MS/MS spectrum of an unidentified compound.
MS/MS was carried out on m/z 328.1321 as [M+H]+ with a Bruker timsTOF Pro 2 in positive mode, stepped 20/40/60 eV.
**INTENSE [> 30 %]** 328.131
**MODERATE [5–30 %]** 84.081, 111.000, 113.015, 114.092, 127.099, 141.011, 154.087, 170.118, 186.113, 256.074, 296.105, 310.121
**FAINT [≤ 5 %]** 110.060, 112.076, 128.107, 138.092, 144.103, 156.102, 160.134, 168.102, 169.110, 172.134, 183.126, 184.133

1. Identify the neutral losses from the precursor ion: H2O (water) to 310.121, CH4O (methanol) to 296.105
2. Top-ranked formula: C16H22ClNO4
3. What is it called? 2-(4-chlorophenoxy)-1-[6-(methoxymethyl)-2,2-dimethylmorpholin-4-yl]ethan-1-one
4. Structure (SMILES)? c1(Cl)ccc(OCC(=O)N2CC(COC)OC(C)(C)C2)cc1
